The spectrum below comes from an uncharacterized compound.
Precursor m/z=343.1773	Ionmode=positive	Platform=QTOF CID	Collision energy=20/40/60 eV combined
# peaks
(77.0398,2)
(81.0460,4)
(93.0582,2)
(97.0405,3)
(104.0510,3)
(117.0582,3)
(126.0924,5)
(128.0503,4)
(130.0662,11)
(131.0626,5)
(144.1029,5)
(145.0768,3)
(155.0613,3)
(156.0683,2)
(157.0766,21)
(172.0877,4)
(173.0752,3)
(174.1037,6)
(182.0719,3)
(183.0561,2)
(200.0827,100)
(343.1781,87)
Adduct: [M+H]+
Neutral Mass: 342.1692
Precursor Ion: C18H23N4O3+
Formula: C18H22N4O3
Rdbe: 10
Groups: carboxylic acid; urea; benzene ring; pyrazole
Smiles: Cc1nn(-c2ccccc2)cc1NC(=O)NC1CCC(C(=O)O)CC1
